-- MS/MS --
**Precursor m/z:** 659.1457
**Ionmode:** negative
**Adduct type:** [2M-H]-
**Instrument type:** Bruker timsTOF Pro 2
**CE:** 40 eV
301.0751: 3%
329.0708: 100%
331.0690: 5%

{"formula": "C17H15ClN2O3", "smiles": "CC(NC(=O)c1ccc2c(c1)NC(=O)CO2)c1cccc(Cl)c1"}
